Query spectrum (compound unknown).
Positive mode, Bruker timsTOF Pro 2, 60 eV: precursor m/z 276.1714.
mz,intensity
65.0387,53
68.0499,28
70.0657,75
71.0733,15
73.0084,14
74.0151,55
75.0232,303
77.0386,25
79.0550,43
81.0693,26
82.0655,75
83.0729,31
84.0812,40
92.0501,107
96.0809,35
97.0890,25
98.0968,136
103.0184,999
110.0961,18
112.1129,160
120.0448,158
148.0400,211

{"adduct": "[M+H]+", "formula": "C15H21N3O2", "smiles": "CC1CCC(CNC(=O)c2ccc(C(N)=O)cc2)N1C"}
